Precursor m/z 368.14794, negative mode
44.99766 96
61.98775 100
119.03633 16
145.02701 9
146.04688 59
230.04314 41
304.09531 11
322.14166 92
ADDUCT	[M+HCOO]-
FORMULA	C16H17N7O
NEUTRAL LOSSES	CH2O2 (formic acid from the adduct) to 322.14166
SMILES	O=C(NCc1nnc2ccc(N3CCCC3)nn12)c1ccncc1
INSTRUMENT	Orbitrap ID-X, MSn scans merged into one pseudo-MS2
COLLISION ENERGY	stepped or merged NCE 15/20/40/60
